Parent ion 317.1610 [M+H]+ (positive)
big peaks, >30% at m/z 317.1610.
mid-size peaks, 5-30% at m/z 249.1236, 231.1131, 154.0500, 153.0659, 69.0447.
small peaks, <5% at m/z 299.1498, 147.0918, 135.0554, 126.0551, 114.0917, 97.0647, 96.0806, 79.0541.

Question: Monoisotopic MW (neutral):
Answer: 316.1535
Question: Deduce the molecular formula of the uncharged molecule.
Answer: C16H20N4O3
Question: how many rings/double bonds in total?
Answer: 9
Question: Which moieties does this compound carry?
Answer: amide, alcohol, methoxy, pyridine, imidazole
Question: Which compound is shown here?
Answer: rac-N-[(1R,2R)-2-hydroxy-4-[(1H-imidazol-1-yl)methyl]cyclopentyl]-6-methoxypyridine-2-carboxamide
Question: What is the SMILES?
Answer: COc1cccc(C(=O)NC2CC(Cn3ccnc3)CC2O)n1
Question: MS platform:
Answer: Orbitrap ID-X
Question: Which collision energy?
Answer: NCE 20
